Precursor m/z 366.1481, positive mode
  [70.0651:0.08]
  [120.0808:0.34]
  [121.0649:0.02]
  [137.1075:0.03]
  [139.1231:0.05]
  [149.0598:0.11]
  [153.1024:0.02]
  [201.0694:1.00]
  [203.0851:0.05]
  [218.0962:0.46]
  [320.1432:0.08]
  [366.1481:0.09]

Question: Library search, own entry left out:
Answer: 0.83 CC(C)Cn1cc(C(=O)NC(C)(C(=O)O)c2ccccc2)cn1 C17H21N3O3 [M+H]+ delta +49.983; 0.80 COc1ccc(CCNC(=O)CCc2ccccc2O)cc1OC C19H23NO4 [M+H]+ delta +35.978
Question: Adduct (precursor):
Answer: [M+H]+
Question: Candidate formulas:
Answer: C17H23N3O4S (-0.3 ppm), C10H20F5N7S (-3.5 ppm), C20H22F3NS (-4.6 ppm); 45 CHNOPSFCl formulas within 5 ppm
Question: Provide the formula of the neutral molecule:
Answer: C17H23N3O4S
Question: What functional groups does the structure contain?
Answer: carboxylic acid; sulfonamide; benzene ring; pyrazole
Question: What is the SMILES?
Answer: CCc1nn(C)c(CC)c1S(=O)(=O)NC(C(=O)O)c1cccc(C)c1
Question: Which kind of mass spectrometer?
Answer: Orbitrap ID-X
Question: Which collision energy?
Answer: NCE 30%
